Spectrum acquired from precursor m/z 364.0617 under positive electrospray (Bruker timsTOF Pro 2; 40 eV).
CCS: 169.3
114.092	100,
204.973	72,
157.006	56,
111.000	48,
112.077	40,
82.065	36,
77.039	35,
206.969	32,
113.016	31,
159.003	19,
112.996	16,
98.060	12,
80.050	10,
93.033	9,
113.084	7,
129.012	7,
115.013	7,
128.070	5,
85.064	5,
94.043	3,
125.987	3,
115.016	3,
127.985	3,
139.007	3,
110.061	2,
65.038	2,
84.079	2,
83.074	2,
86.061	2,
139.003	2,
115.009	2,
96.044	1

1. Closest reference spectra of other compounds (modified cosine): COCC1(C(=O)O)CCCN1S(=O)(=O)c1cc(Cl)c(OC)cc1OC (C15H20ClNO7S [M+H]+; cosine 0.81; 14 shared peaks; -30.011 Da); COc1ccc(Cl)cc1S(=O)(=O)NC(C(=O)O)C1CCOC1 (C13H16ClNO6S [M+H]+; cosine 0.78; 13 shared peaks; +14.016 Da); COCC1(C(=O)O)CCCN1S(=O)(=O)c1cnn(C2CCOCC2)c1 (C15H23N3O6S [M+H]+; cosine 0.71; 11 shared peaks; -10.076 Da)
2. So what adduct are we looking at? [M+H]+
3. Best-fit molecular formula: C14H18ClNO6S
4. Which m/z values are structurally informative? 77.039 = phenyl
5. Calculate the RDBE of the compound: 6
6. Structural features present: carboxylic acid; methoxy; sulfonamide; benzene ring; pyrrolidine; aryl chloride
7. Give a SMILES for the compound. COCC1(C(=O)O)CCCN1S(=O)(=O)c1ccc(Cl)cc1OC
